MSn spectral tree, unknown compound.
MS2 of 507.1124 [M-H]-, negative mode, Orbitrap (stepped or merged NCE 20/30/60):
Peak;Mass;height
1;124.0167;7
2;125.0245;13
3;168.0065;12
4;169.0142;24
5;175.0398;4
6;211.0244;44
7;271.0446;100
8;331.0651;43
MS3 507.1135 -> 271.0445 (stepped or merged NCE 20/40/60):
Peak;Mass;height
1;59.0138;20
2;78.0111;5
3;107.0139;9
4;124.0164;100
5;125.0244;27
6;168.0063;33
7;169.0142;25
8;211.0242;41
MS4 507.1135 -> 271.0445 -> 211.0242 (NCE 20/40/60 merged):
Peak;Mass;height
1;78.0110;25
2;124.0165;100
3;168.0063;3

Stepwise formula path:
C23H23O13- -(C12H12O5)-> C11H11O8- -(C2H4O2)-> C9H7O6-
Identify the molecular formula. C23H24O13. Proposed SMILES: O=C(OCC1OC(OC2CCC(=O)c3c(O)ccc(O)c32)C(O)C(O)C1O)c1cc(O)c(O)c(O)c1.
